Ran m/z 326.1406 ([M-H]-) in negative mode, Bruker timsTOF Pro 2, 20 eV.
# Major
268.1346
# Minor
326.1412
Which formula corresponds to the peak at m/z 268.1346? C17H18NO2-
Formula: C19H21NO4
Inferred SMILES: CCN(C(=O)c1ccc(OCC(=O)O)cc1)c1cc(C)cc(C)c1
